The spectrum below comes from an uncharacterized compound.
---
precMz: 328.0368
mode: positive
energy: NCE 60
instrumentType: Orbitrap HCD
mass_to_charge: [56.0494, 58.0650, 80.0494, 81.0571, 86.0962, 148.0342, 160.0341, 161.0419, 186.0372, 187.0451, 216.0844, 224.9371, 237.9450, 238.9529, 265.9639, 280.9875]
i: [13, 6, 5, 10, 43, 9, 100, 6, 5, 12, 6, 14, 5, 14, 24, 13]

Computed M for [M+H]+: 328.0368 - 1.0073 = 327.0295
The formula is C14H18BrNOS (+0.8 ppm, RDBE 6).
Fragment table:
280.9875 C12H12BrNS+, loss of C2H7O
265.9639 C11H9BrNS+, loss of C3H10O
238.9529 C10H8BrS+, loss of C4H11NO
224.9371 C9H6BrS+, loss of C5H13NO
160.0341 C10H8S+, loss of C4H11BrNO
86.0962 C5H12N+, loss of C9H7BrOS
56.0494 C3H6N+, loss of C11H13BrOS
Structure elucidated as CCN(CC)CC(O)c1cc2cc(Br)ccc2s1; its formula is C14H18BrNOS.
